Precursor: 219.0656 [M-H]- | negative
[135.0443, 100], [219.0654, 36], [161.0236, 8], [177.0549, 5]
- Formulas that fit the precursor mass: C7H13ClN4O2 (+0.8 ppm), C6H13N4O3P (+1.6 ppm), C10H14F2OS (-2.1 ppm), C7H12F4O3 (+2.8 ppm), C12H12O4 (-3.1 ppm); 6 CHNOPSFCl formulas within 5 ppm
- Neutral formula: C12H12O4
- Elemental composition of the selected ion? C12H11O4-
- Chemotaxonomic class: Benzenoids / Phenols
- Assign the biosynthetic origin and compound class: Shikimates and Phenylpropanoids > Diarylheptanoids > Linear diarylheptanoids
- Chemical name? hispolon
- Predicted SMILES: CC(=O)C=C(O)C=Cc1ccc(O)c(O)c1
- Primary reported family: Hymenochaetaceae
- Which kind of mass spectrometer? Orbitrap ID-X
- CE: NCE 20
